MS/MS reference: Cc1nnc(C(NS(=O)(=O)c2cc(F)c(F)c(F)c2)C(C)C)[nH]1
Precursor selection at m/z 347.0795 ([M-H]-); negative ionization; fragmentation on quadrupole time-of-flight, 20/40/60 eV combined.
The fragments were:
77.966 (4, NO2S-), 79.981 (2, H2NO2S-), 86.004 (2), 106.010 (3), 146.022 (30), 147.007 (5), 209.984 (100, C6H3F3NO2S-), 347.080 (4, C13H14F3N4O2S-)
Collision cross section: 170.8
